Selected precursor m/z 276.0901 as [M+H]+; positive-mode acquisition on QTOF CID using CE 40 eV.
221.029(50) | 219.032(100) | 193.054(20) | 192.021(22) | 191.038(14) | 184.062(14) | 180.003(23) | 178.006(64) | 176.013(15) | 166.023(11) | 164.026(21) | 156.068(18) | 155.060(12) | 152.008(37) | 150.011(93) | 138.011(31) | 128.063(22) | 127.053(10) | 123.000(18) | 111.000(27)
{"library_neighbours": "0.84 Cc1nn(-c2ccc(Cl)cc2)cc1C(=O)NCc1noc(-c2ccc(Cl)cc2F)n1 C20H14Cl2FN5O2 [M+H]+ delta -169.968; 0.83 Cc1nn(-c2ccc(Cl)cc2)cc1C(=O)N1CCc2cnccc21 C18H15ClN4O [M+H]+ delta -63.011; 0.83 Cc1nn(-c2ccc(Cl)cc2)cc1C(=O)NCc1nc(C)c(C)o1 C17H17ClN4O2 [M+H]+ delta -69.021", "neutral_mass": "275.0825", "formula": "C14H14ClN3O", "fragments": "219.032 C11H8ClN2O+; 193.054 C10H10ClN2+; 111.000 C6H4Cl+", "rdbe": "9", "smiles": "Cc1nn(-c2ccc(Cl)cc2)cc1C(=O)NC1CC1"}
